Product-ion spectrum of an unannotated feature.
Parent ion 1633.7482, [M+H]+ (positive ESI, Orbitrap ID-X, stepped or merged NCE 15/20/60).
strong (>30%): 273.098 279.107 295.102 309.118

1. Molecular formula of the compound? C74H120O39
2. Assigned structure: CC1OC(OC2C(OC(=O)C34CCC(C)(C)CC3C3=CCC5C6(C)CCC(OC7OC(COC8OCC(O)C(O)C8OC8OCC(O)C(O)C8O)C(O)C(O)C7O)C(C)(C)C6CCC5(C)C3(C)CC4O)OC(CO)C(O)C2O)C(OC2OC(CO)C(O)C(O)C2O)C(O)C1OC1OCC(O)C(OC2OCC(O)C(O)C2O)C1O
3. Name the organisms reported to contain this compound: Gleditsia sinensis
